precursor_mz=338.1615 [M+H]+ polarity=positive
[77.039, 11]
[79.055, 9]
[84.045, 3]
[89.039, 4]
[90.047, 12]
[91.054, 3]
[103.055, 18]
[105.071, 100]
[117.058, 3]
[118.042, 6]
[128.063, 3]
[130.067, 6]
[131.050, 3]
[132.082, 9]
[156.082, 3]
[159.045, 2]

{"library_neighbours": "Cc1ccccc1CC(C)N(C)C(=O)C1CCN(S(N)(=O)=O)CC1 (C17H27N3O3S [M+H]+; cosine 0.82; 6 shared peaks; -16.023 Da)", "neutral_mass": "337.1539", "formula": "C18H19N5O2", "smiles": "O=C(NC1CC(O)C1n1cccn1)c1ccc(Cn2ccnc2)cc1", "name": "N-[(1S,2R,3R)-3-hydroxy-2-(1H-pyrazol-1-yl)cyclobutyl]-4-[(1H-imidazol-1-yl)methyl]benzamide", "instrument": "Bruker timsTOF Pro 2", "collision_energy": "60 eV", "ccs": "194.3"}
